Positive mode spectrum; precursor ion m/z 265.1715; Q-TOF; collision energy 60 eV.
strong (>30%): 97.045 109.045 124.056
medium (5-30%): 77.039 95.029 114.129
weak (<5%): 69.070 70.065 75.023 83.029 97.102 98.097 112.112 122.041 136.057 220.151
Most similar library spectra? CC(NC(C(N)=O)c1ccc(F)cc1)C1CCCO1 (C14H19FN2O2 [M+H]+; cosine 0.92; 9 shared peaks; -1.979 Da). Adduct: [M+H]+. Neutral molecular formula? C15H21FN2O. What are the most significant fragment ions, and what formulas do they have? 124.056 C7H7FN+, 114.129 C7H16N+, 109.045 C7H6F+, 97.045 C6H6F+, 77.039 C6H5+. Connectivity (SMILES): CC1CC(C)CN(C(C(N)=O)c2ccc(F)cc2)C1.
